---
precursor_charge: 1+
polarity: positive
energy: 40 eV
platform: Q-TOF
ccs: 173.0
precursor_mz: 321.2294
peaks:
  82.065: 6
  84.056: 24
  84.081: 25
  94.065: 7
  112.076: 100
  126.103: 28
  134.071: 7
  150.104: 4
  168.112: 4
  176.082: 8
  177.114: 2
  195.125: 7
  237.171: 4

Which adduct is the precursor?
[M+H]+
Best-fit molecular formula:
C17H28N4O2
Give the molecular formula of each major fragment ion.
176.082 C9H10N3O+, 126.103 C6H12N3+, 112.076 C6H10NO+, 84.081 C5H10N+, 84.056 C3H6N3+
Characteristic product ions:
84.081 = tetrahydropyridinium (piperidine type)
Proper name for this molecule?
1-(2,2-dimethylpropanoyl)-N-[1-(propan-2-yl)-1H-pyrazol-5-yl]piperidine-4-carboxamide
Proposed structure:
CC(C)n1nccc1NC(=O)C1CCN(C(=O)C(C)(C)C)CC1
